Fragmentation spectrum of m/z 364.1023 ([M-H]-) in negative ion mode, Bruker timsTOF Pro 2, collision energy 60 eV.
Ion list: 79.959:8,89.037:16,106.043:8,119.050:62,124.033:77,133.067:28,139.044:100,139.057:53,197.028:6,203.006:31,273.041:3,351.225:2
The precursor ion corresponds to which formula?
C18H19FNO4S-
Note: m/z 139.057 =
C8H8FO-
What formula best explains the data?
C18H20FNO4S
Substructure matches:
methoxy; sulfonamide; benzene ring; aryl fluoride
Structure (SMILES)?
COc1ccc(S(=O)(=O)NCC2CCOc3ccccc32)c(C)c1F
